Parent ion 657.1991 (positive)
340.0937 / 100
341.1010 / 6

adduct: [2M+Na]+
formula: C15H16ClN5O
instrument: Bruker timsTOF Pro 2
collision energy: 40 eV
ccs: 251.7
